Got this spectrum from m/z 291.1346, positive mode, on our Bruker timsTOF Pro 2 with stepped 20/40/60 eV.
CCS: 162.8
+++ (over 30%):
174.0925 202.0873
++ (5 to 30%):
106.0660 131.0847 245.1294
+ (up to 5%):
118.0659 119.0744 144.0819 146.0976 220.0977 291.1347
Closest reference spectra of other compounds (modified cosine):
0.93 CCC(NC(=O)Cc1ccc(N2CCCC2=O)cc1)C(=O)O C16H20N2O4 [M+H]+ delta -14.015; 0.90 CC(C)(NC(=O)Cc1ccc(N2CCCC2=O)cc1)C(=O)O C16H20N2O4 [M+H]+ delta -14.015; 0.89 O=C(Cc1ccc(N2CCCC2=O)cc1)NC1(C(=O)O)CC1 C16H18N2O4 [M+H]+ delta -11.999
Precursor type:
[M+H]+
Q: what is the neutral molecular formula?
C15H18N2O4
NEUTRAL_LOSSES:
CH2O2 (formic acid (or H2O + CO)) to 245.1294
What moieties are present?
carboxylic acid, amide, lactam, benzene ring
What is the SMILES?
CC(NC(=O)Cc1ccc(N2CCCC2=O)cc1)C(=O)O
